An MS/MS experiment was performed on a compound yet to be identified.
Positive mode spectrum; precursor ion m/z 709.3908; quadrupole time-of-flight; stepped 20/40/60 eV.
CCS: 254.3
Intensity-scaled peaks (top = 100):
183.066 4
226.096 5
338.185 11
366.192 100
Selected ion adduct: [2M+Na]+
Uncharged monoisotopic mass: 343.2008
Which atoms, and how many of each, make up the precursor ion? C36H50N10NaO4+
Give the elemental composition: C18H25N5O2
Degree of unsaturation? 9
Predicted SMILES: CC1CCC(O)(Cn2nnc(CN(C)C(=O)c3ccccc3)n2)CC1
